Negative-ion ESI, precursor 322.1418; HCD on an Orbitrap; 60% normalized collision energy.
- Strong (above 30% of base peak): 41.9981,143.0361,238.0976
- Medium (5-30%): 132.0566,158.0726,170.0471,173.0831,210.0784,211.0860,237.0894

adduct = [M-H]-
neutral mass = 323.1495
formula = C16H17N7O
fragments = 237.0894 C12H9N6-; 210.0784 C11H8N5-; 143.0361 C7H3N4-; 132.0566 C7H6N3-; 41.9981 CNO-
smiles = O=C1NCCC1n1cc(Nc2nccn3nc(C4CC4)cc23)cn1
